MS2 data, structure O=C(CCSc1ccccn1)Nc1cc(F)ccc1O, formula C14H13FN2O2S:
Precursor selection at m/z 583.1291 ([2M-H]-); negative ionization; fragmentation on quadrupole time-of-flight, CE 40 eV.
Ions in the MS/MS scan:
180.046:100 152.051:5[C8H7FNO-] 152.017:4 110.007:67[C5H4NS-]
Ion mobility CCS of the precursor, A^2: 220.3
